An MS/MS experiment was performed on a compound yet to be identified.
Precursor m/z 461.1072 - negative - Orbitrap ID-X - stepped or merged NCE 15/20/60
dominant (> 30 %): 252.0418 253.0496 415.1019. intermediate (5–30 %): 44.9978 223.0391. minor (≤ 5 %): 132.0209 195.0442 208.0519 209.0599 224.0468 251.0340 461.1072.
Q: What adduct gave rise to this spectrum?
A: [M+HCOO]-
Q: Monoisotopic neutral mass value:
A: 416.1107
Q: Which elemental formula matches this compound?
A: C21H20O9
Q: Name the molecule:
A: Daidzin
Q: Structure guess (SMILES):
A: O=c1c(-c2ccc(O)cc2)coc2cc(OC3OC(CO)C(O)C(O)C3O)ccc12
